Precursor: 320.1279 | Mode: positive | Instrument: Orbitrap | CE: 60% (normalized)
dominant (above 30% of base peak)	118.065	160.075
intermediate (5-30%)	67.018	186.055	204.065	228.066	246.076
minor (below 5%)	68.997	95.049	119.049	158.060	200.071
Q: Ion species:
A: [M+H]+
Q: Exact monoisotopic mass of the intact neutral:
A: 319.1208
Q: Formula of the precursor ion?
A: C20H18NO3+
Q: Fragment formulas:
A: 228.066 C13H10NO3+; 200.071 C12H10NO2+; 186.055 C11H8NO2+; 160.075 C10H10NO+; 158.060 C10H8NO+
Q: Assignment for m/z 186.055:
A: C11H8NO2+
Q: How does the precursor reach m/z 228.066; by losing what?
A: C7H8
Q: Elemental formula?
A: C20H17NO3
Q: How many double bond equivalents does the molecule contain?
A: 13
Q: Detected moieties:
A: ketone; benzene ring; pyridine
Q: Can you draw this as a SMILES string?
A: CC(=O)c1c(O)cc(=O)n(-c2ccccc2)c1-c1ccc(C)cc1
